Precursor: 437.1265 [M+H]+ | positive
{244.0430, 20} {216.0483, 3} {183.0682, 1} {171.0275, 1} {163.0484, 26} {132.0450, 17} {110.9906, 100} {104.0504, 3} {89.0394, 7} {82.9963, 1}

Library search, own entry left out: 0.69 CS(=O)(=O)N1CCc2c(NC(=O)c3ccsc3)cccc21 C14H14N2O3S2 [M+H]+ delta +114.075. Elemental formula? C20H19F3N4O2S. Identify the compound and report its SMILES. CN(Cc1nccn1CC(F)(F)F)C(=O)c1ccc(CNC(=O)c2cccs2)cc1. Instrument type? Bruker timsTOF Pro 2. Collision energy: 60 eV. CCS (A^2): 193.4.
